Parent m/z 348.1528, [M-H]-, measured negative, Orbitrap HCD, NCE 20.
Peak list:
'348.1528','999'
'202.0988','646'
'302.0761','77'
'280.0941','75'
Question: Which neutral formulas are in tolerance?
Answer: C18H21F2N3O2 (-0.3 ppm), C13H27N5O2S2 (-1.5 ppm), C13H22ClF2N7 (+2.1 ppm), C21H23N3S (-3.4 ppm), C11H18F3N9O (+4.1 ppm); 24 CHNOPSFCl formulas within 5 ppm
Question: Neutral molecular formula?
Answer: C18H21F2N3O2
Question: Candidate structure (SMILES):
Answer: CCN(Cc1nc2ccccc2c(=O)[nH]1)C(=O)C1CCC(F)(F)CC1
